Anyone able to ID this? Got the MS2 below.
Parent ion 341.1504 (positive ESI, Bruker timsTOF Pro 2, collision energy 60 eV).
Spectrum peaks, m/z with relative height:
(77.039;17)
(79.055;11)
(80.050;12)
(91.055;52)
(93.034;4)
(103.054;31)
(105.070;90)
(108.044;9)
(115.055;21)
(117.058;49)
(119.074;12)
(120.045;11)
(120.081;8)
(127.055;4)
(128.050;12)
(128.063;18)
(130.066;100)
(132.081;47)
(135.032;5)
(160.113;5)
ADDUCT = [M+H]+
NEUTRAL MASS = 340.1423
PRECURSOR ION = C19H21N2O4+
FORMULA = C19H20N2O4
RDBE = 11
NAME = N-(2-hydroxyphenyl)-2-(2-oxo-1,3-oxazinan-3-yl)-3-phenylpropanamide
SMILES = O=C(Nc1ccccc1O)C(Cc1ccccc1)N1CCCOC1=O
